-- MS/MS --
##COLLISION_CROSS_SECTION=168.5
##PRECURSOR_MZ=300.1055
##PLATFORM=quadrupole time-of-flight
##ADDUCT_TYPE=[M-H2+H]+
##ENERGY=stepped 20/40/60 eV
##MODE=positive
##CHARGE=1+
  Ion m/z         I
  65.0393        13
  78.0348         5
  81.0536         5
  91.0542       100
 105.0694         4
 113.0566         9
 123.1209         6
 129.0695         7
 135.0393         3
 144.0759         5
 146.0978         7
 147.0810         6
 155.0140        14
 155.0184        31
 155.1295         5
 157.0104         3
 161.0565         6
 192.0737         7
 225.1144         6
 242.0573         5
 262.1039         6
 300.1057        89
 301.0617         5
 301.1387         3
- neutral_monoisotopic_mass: 301.1136
- Formula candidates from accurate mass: C15H13F2N5 (-0.1 ppm), C17H19NO2S (+0.7 ppm), C14H20FNO3S (-3.1 ppm), C11H21F2NO4S (-6.8 ppm); 38 CHNOPSFCl formulas within 10 ppm
- Proposed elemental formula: C17H19NO2S
- Are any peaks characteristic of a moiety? 91.0542 = benzyl/tropylium
- Proposed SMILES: Cc1ccc(S(=O)(=O)NC2CCc3cc(C)ccc32)cc1
